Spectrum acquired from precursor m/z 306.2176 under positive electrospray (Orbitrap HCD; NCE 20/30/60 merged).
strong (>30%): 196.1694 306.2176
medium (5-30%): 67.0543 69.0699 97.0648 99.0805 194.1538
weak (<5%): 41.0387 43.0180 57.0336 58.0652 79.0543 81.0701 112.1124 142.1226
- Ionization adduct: [M+H]+
- Exact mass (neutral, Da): 305.2103
- Parent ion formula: C17H28N3O2+
- Major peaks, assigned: 196.1694 C12H22NO+, 194.1538 C12H20NO+, 99.0805 C6H11O+, 97.0648 C6H9O+, 69.0699 C5H9+
- m/z 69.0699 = C5H9+
- Neutral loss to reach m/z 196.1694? C5H6N2O
- Suggest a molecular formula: C17H27N3O2
- Rings/DBs: 6
- What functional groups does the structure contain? tertiary amine; piperidine; pyrimidine
- Resolved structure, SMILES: Cc1cnc(OCC2CCCN(CC3CCOCC3)C2)nc1
